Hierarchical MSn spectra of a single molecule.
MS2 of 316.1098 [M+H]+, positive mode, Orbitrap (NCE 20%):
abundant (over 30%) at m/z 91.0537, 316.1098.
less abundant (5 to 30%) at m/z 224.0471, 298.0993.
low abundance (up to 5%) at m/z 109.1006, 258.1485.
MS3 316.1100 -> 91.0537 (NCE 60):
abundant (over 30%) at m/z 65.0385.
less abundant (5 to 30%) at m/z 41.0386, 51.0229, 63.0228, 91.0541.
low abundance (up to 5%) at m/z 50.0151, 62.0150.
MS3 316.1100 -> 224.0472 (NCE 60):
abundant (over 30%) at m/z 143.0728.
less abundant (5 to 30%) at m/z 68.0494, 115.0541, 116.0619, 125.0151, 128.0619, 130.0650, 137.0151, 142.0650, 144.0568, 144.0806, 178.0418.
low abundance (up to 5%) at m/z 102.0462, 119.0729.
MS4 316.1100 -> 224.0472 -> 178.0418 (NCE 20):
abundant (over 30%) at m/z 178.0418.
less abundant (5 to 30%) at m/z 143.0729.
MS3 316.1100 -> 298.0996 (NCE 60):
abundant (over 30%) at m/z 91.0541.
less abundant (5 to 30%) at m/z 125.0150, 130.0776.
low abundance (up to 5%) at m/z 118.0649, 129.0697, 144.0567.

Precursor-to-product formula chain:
C18H19ClNO2+ -(C11H12ClNO2)-> C7H7+
C18H19ClNO2+ -(C7H8)-> C11H11ClNO2+ -(CH2O2)-> C10H9ClN+
C18H19ClNO2+ -(H2O)-> C18H17ClNO+
Give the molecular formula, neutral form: C18H18ClNO2
Candidate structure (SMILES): c1cc(C2CN(Cc3ccccc3)CC2C(=O)O)ccc1Cl
Annotated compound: Trans-1-benzyl-4-(4-chlorophenyl)pyrrolidine-3-carboxylic acid
